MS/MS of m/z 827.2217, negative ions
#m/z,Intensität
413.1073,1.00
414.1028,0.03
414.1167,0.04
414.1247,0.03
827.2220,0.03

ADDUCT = [2M-H]-
FORMULA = C23H18N4O2S
INSTRUMENT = Bruker timsTOF Pro 2
COLLISION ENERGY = 20 eV
CCS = 288.6
